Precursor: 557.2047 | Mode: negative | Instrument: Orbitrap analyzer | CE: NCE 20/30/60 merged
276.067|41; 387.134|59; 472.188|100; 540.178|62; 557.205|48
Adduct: [M-H]-
Candidate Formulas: C37H32FO2P (-0.8 ppm), C27H31FN4O8 (-1.1 ppm), C15H34F4N10O4S2 (-4.0 ppm); 273 CHNOPSFCl formulas within 5 ppm
Formula: C27H31FN4O8
Precursor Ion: C27H30FN4O8-
Fragments: 540.178 C27H27FN3O8-; 276.067 C14H11FNO4-
Name: Eravacycline
Smiles: CN(C)C1C(=O)C(C(N)=O)=C(O)C2(O)C(=O)C3=C(O)c4c(O)c(NC(=O)CN5CCCC5)cc(F)c4CC3CC12
